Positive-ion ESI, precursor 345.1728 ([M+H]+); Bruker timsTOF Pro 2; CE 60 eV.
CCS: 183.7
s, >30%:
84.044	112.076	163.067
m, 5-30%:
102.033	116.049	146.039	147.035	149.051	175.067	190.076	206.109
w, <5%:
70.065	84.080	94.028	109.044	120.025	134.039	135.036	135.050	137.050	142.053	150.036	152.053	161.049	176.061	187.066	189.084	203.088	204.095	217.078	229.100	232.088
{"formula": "C18H21FN4O2", "smiles": "O=C(C1CC(=O)N(CC)C1)N1CCN(c2ccc(C#N)cc2F)CC1"}
